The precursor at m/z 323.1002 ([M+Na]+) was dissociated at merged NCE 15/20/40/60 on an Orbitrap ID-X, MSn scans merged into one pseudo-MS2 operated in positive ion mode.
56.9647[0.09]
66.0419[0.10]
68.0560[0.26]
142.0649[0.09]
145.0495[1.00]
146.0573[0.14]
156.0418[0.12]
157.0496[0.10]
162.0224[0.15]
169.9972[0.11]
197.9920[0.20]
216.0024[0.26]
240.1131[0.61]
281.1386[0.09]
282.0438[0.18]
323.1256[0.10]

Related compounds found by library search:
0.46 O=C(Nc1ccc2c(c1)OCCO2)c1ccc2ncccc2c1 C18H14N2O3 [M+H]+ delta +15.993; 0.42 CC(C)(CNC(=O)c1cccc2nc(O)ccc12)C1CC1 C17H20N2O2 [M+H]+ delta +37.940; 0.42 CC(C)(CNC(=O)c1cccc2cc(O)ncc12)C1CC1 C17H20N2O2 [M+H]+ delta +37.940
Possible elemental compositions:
C16H16N2O4 (-0.1 ppm), C12H20F3O3P (+2.5 ppm), C9H22ClN4O3P (-2.8 ppm), C11H25ClN2OS2 (+4.3 ppm); 21 CHNOPSFCl formulas within 5 ppm
What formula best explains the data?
C16H16N2O4
Assign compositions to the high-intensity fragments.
169.9972 C8H3NaO3+; 156.0418 C8H7NNaO+; 146.0573 C7H9NNaO+
Determine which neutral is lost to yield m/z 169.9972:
C8H13N2O
Please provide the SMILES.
c1ccc(NC(=O)ON=Cc2ccc(OC)cc2)c(OC)c1
